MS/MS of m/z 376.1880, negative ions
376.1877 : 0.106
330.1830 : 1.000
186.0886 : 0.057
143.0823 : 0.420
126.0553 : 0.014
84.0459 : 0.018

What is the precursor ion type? [M+HCOO]-. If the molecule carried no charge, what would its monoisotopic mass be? 331.1896. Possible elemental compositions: C18H25N3O3 (+0.6 ppm), C11H22FN9O2 (+5.3 ppm), C12H27F2N3O5 (-6.3 ppm); 23 CHNOPSFCl formulas within 10 ppm. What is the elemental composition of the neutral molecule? C18H25N3O3. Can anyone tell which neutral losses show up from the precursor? CH2O2 (formic acid from the adduct) to 330.1830. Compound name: 5-[({[(1R,2S)-2-phenylcyclopentyl]carbamoyl}amino)methyl]oxolane-2-carboxamide. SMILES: NC(=O)C1CCC(CNC(=O)NC2CCCC2c2ccccc2)O1. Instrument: Bruker timsTOF Pro 2. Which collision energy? stepped 20/40/60 eV. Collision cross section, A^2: 186.2.
